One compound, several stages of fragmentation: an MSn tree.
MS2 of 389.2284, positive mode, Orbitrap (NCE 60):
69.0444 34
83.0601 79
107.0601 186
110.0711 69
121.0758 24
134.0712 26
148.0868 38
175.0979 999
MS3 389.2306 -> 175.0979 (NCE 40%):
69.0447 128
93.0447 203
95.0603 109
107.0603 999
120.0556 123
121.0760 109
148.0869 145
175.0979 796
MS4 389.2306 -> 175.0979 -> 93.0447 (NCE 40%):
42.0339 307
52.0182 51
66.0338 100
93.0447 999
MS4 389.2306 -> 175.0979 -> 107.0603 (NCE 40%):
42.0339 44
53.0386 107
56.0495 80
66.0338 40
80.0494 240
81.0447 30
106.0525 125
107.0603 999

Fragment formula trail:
C19H29N6O3+ -(C10H18N2O3)-> C9H11N4+ -(C4H6N2)-> C5H5N2+
What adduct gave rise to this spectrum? [M+H]+
Determine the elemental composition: C19H28N6O3
Give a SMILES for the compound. CC(NC(=O)NC(c1nccn1C)c1nccn1C)C1CC(C(=O)O)C1(C)C
